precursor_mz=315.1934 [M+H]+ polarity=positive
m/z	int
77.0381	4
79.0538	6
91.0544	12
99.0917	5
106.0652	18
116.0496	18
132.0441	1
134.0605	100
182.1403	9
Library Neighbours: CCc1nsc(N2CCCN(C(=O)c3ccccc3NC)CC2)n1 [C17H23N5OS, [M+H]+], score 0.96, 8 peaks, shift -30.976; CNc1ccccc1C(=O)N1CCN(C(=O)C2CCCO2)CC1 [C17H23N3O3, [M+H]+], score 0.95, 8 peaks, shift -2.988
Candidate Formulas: C16H22N6O (+2.0 ppm), C15H27ClN4O (-3.9 ppm), C20H26O3 (-6.6 ppm), C13H28F2N2O2S (+6.9 ppm); 23 CHNOPSFCl formulas within 10 ppm
Formula: C16H22N6O
Precursor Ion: C16H23N6O+
Diagnostic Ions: 77.0381 = phenyl
Smiles: CNc1ccccc1C(=O)N1CCN(Cc2n[nH]c(C)n2)CC1
Name: N-methyl-2-{4-[(5-methyl-1H-1,2,4-triazol-3-yl)methyl]piperazine-1-carbonyl}aniline
Instrument: Bruker timsTOF Pro 2
Collision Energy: 40 eV
Ccs: 171.1
